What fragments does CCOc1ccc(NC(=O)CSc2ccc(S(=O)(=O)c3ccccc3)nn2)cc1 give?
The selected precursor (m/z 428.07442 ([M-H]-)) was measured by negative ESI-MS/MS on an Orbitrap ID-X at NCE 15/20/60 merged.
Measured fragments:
354.09243 10
290.98926 4
265.01094 100
250.99457 5
173.04317 3
172.03787 6
141.00091 71
131.03685 3
118.02895 5
93.03384 3
63.96182 10
